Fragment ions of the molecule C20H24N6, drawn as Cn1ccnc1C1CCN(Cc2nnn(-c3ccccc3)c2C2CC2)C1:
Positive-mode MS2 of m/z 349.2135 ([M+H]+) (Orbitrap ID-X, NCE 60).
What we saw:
above 30% of base peak at m/z 83.0599 / 128.0616 / 144.0803 / 154.0646 / 155.0724 / 168.0803.
5-30% at m/z 67.0538 / 77.0382 / 79.0538 / 82.0647 / 95.0487 / 123.0912 / 130.0646 / 167.0725 / 169.0882.
